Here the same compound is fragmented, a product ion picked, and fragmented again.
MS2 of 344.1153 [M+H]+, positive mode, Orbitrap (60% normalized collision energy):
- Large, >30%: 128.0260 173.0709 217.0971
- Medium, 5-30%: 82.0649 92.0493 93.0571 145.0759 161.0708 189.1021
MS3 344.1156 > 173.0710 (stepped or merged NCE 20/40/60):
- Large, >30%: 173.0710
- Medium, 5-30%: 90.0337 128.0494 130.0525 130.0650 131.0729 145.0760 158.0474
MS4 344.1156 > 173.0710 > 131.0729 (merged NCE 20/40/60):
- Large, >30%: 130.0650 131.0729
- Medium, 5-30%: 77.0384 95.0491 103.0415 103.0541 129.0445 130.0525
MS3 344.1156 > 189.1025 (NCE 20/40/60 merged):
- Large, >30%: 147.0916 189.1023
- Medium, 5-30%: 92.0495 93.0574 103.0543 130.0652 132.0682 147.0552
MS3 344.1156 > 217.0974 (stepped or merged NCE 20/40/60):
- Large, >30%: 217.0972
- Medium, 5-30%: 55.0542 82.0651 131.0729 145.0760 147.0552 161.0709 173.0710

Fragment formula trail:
C18H19ClN3O2+ -(C8H10ClNO)-> C10H9N2O+ -(CNO)-> C9H9N+
C18H19ClN3O2+ -(C7H6ClNO)-> C11H13N2O+
C18H19ClN3O2+ -(C6H6ClN)-> C12H13N2O2+
Which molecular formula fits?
C18H18ClN3O2
Proposed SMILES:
O=C(Nc1cccc(N2CCCCC2=O)c1)Nc1ccccc1Cl
